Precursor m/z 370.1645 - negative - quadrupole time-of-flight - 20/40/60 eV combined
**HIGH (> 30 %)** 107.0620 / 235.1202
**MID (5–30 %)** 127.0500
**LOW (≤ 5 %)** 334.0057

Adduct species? [M+Cl]-. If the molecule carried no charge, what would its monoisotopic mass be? 335.1957. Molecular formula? C16H25N5O3. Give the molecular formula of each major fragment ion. 235.1202 C11H15N4O2-; 127.0500 C5H7N2O2-; 107.0620 C6H7N2-. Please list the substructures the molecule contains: amide; imide; tertiary amine; urea; pyridine. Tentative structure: Cc1cccc(NC(=O)CN(C)CC(=O)NC(=O)NC(C)(C)C)n1.
